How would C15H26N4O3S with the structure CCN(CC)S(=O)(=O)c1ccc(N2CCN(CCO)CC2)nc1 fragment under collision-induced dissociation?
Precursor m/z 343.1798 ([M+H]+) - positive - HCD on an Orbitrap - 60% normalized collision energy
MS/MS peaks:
137.071/100.0
121.076/88.8
120.068/54.2
88.076/16.8
70.065/14.5
185.038/13.8
94.065/13.6
163.087/10.2
